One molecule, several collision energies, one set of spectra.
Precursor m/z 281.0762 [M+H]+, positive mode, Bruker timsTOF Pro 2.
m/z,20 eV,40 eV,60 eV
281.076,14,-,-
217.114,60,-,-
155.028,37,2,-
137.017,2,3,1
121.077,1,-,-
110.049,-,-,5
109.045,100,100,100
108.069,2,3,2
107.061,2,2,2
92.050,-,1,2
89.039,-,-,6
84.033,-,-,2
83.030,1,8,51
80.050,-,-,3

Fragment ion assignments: 155.028 C6H7N2OS+; 109.045 C7H6F+. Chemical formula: C13H13FN2O2S. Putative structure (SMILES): Cc1cccnc1NS(=O)(=O)Cc1cccc(F)c1.
